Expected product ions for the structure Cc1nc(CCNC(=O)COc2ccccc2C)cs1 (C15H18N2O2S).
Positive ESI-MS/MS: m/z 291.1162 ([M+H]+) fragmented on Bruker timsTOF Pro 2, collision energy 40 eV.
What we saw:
+++, above 30% of base peak: 126.038 [C6H8NS+]; 125.030 [C6H7NS+]; 91.055 [C7H7+]; 85.012
++, 5-30%: 141.049 [C6H9N2S+]; 124.022 [C6H6NS+]; 121.066 [C8H9O+]; 114.038 [C5H8NS+]; 113.031 [C5H7NS+]; 93.071 [C7H9+]; 84.004
+, below 5%: 155.064 [C7H11N2S+]; 139.009 [C6H5NOS+]
CCS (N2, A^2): 171.4
